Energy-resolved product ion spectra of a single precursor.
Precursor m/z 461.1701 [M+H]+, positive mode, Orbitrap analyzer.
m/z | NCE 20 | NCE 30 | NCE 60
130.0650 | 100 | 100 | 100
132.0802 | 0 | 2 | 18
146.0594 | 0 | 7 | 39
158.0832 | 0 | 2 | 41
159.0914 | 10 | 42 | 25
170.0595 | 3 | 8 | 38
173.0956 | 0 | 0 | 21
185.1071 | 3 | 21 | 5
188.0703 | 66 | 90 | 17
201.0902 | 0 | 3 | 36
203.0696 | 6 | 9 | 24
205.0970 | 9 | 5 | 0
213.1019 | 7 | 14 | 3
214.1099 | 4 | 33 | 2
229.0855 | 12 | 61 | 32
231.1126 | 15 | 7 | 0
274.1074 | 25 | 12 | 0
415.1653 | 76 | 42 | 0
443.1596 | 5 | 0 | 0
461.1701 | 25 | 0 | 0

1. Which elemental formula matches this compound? C26H24N2O6
2. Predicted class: Organic acids and derivatives / Carboxylic acids and derivatives
3. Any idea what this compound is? EiM07-17155
4. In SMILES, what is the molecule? CC(Oc1ccc2c3c(c(=O)oc2c1)CCC3)C(=O)NC(Cc1c[nH]c2ccccc12)C(=O)O
